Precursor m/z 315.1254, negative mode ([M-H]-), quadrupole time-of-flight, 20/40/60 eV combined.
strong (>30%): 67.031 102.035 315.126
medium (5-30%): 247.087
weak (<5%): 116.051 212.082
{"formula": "C19H16N4O", "smiles": "N#Cc1ccc(C(=O)NCc2ccc(Cn3cccn3)cc2)cc1"}
